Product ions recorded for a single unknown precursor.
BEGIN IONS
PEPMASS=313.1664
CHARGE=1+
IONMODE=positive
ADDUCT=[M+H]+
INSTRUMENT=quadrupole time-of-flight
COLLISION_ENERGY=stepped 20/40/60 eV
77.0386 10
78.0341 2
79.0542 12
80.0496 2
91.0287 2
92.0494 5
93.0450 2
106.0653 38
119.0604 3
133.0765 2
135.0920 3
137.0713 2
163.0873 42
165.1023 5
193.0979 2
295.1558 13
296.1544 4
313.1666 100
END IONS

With [M+H]+ as the ion type, we get M = 313.1664 - 1.0073 = 312.1591.
My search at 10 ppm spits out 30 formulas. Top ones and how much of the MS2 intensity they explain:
C17H20N4O2 +1.6 ppm, 96%
C14H21FN4O3 -2.1 ppm, 87%
C15H25N2O3P -3.7 ppm, 87%
C16H25ClN2O2 -4.3 ppm, 87%
C10H17FN10O +6.5 ppm, 87%
Top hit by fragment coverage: C17H20N4O2 [+1.6 ppm, RDBE 10]
Given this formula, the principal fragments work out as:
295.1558 C17H19N4O+, loss of water (H2O)
165.1023 C9H13N2O+, loss of C8H8N2O
163.0873 C9H11N2O+, loss of C8H10N2O
106.0653 C7H8N+, loss of C10H13N3O2
92.0494 C6H6N+, loss of C11H15N3O2
77.0386 C6H5+, loss of C11H16N4O2
Annotated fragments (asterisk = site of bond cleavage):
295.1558 *CCN(CC*)c1ccnc(C(=O)NCc2cccc(C)n2)c1
165.1023 *c1cc(N2CCOCC2)ccn1
163.0873 *c1cc(N2CCOCC2)ccn1
106.0653 *Cc1cccc(C)n1
Correct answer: Cc1cccc(CNC(=O)c2cc(N3CCOCC3)ccn2)n1 with formula C17H20N4O2
